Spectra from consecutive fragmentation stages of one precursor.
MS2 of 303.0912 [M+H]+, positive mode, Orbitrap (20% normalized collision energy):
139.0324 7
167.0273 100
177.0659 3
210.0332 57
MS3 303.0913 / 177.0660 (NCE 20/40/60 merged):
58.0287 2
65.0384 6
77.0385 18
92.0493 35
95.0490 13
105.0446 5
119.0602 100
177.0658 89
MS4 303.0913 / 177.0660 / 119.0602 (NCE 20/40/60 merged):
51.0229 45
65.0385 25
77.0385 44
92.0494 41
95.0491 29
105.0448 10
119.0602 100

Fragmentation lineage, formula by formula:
C14H15N4O2S+, minus C5H6N2S gives C9H9N2O2+, minus C2H2O2 gives C7H7N2+
Formula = C14H14N4O2S
Smiles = Cc1ccc(SCC(=O)NC(=O)Nc2ccccc2)nn1
